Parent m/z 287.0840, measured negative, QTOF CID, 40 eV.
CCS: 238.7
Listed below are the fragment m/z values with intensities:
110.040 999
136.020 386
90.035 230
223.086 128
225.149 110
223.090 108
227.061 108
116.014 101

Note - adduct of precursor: [M-H]-
Formulas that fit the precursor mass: C7H15ClF2N6O2 (-0.1 ppm), C15H13FN2O3 (+0.9 ppm), C12H20ClF3S (-4.7 ppm); 46 CHNOPSFCl formulas within 10 ppm
Formula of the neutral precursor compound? C15H13FN2O3
Give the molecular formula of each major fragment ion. 223.086 C14H11N2O-, 110.040 C6H5FN-, 90.035 C6H4N-
Best-matching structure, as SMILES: CNc1ccccc1C(=O)Nc1ccc(F)c(C(=O)O)c1
